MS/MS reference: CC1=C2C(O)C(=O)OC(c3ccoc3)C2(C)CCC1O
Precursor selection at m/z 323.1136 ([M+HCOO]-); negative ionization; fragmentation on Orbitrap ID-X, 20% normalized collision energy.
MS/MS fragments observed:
>30%:
44.998
5-30%:
259.096, 277.106
